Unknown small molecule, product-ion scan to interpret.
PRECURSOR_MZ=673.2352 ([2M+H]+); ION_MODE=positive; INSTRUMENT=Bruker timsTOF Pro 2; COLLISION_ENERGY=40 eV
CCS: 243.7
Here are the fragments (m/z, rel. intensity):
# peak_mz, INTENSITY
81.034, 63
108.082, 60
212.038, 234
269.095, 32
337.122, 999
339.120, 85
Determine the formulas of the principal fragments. 212.038 C9H10NO3S+; 108.082 C7H10N+; 81.034 C5H5O+. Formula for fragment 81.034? C5H5O+. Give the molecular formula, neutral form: C16H20N2O4S. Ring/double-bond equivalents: 8. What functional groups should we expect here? amide; sulfonamide; benzene ring; furan. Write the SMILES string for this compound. o1ccc(CN(CC)C(=O)c2cc(C)c(C)c(S(N)(=O)=O)c2)c1.
